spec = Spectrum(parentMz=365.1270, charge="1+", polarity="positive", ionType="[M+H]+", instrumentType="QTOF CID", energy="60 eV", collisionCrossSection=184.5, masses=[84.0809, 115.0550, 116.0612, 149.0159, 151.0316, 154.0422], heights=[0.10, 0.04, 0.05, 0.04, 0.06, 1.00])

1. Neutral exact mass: 364.1190
2. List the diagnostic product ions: 84.0809 = tetrahydropyridinium (piperidine type)
3. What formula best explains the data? C18H21ClN2O4
4. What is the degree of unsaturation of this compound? 9
5. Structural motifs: carboxylic acid, amide, lactam, benzene ring, piperidine, aryl chloride
6. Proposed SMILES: CN1C(=O)CC(C(=O)N2CCCC(C(=O)O)C2)C1c1cccc(Cl)c1
